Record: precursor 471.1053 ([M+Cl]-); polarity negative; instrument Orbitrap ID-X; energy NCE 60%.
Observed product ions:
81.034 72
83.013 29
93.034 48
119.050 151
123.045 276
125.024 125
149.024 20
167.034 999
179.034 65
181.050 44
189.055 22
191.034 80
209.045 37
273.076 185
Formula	C21H24O10
Smiles	O=C(CCc1ccc(O)cc1)c1c(O)cc(OC2OC(CO)C(O)C(O)C2O)cc1O
Name	Trilobatin
